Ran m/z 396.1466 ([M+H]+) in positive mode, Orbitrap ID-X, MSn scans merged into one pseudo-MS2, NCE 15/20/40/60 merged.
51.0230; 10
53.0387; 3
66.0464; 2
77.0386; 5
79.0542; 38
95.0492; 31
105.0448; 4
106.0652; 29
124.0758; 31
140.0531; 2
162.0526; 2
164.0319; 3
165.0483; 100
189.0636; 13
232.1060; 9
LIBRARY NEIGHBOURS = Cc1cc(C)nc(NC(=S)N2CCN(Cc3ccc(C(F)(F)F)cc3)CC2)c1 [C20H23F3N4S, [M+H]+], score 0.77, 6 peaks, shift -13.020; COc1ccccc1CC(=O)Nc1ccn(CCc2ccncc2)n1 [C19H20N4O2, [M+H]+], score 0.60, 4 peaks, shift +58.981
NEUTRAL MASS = 395.1392
CANDIDATE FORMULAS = C18H20F3N5S (+0.4 ppm), C22H22ClN3O2 (-1.9 ppm), C9H27Cl2N9O2S (+2.0 ppm), C9H21ClF3N9O3 (-3.7 ppm), C15H27ClN3O5P (+4.1 ppm); 63 CHNOPSFCl formulas within 5 ppm
FORMULA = C18H20F3N5S
FRAGMENTS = 232.1060 C10H13F3N3+; 189.0636 C8H8F3N2+; 165.0483 C8H9N2S+; 106.0652 C7H8N+; 51.0230 C4H3+
SMILES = Cc1cc(C)nc(NC(=S)N2CCN(c3ccc(C(F)(F)F)cn3)CC2)c1
